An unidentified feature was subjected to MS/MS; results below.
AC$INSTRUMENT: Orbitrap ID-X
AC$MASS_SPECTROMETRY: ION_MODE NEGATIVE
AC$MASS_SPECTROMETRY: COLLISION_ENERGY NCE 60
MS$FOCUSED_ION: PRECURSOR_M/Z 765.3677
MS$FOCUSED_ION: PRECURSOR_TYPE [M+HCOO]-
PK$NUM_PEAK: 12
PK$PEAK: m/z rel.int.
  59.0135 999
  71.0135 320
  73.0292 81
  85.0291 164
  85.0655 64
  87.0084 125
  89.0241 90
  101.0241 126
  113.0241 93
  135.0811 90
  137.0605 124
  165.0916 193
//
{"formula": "C38H56O13", "class": "Steroidal glycosides", "name": "Arvenin I", "smiles": "CC(=O)OC(C)(C)C=CC(=O)C(C)(O)C1C(O)CC2(C)C3CC=C4C(CC(OC5OC(CO)C(O)C(O)C5O)C(=O)C4(C)C)C3(C)C(=O)CC12C"}
